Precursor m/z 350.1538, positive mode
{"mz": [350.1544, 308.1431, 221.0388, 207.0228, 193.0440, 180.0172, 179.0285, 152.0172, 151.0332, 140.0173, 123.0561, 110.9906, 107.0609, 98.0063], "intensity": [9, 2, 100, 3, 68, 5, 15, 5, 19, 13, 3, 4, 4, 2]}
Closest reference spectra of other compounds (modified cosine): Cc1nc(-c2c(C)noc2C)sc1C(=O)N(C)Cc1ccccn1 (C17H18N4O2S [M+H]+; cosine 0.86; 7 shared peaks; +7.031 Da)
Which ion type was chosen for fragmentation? [M+H]+
Elemental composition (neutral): C17H23N3O3S
Which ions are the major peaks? 221.0388 C10H9N2O2S+, 193.0440 C9H9N2OS+, 179.0285 C8H7N2OS+, 152.0172 C7H6NOS+, 151.0332 C7H7N2S+
Molecular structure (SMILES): o1nc(C)c(-c2nc(C)c(C(=O)N3CCC(COCC)C3)s2)c1C
Which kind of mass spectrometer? Bruker timsTOF Pro 2
CE: 40 eV
CCS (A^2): 186.6
